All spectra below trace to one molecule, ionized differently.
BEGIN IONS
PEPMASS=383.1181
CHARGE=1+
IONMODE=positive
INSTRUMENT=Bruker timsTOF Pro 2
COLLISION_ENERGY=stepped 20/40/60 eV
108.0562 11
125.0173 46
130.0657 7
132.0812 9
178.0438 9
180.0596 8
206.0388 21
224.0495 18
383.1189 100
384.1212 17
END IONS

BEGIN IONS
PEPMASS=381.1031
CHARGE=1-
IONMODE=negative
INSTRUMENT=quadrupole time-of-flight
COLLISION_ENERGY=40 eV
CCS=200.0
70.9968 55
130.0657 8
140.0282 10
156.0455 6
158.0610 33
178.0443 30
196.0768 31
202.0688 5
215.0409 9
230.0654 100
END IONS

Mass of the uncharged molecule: 382.1108 from 383.1181 as [M+H]+, 382.1104 from 381.1031 as [M-H]-.
- Which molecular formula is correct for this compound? C19H18N4O3S
- Formula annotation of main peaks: from the [M-H]- precursor, 215.0409 C10H7N4S-; 178.0443 C8H8N3S-; 158.0610 C10H8NO-; 156.0455 C10H6NO-; 130.0657 C9H8N-
- Structural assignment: Cc1nc(-c2cnn(C)c2)sc1C(=O)N1Cc2ccccc2CC1C(=O)O
